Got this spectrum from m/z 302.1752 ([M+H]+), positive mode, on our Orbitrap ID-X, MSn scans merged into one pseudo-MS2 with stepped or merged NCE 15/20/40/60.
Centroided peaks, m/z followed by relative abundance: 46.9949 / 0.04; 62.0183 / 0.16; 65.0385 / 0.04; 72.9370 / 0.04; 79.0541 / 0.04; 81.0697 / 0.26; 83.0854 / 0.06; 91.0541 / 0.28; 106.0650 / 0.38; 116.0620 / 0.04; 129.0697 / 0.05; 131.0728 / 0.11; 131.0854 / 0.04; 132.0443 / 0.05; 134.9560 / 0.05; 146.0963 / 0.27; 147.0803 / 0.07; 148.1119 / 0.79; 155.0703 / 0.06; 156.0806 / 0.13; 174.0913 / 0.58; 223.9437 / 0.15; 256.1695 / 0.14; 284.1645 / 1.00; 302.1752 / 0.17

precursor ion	C18H24NO3+
diagnostic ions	91.0541 = benzyl/tropylium
formula	C18H23NO3
smiles	C1CCCC(C(=O)O)C1C(=O)Nc1cccc2c1CCCC2
name	2-(5,6,7,8-tetrahydronaphthalen-1-ylcarbamoyl)cyclohexanecarboxylic acid
